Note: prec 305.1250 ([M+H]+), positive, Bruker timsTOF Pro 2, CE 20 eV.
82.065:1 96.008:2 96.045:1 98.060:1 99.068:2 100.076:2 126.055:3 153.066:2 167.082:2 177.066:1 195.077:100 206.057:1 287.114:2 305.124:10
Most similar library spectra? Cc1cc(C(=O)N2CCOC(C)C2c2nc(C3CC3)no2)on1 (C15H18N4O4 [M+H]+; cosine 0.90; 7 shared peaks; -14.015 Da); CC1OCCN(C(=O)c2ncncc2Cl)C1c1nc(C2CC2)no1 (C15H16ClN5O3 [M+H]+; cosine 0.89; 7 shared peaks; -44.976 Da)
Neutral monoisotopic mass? 304.1172
Formula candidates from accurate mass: C14H16N4O4 (+1.9 ppm), C10H22ClFN2O5 (-7.9 ppm), C14H17ClN6 (-8.5 ppm); 41 CHNOPSFCl formulas within 10 ppm
Molecular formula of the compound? C14H16N4O4
Precursor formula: C14H17N4O4+
Contained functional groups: amide; morpholine
Propose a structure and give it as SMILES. N1(C(=O)c2ccon2)CCOC(C)C1c1nc(C2CC2)no1
